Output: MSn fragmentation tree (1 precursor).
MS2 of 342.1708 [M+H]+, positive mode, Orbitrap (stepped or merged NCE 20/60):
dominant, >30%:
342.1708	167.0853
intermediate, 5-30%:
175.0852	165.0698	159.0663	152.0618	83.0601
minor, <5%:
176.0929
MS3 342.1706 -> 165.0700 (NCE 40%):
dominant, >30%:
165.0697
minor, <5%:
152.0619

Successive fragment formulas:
C21H20N5+ -(C8H11N5)-> C13H9+
Which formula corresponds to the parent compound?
C21H19N5
Molecular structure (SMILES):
Cc1nccn1-c1cc(NC(c2ccccc2)c2ccccc2)ncn1
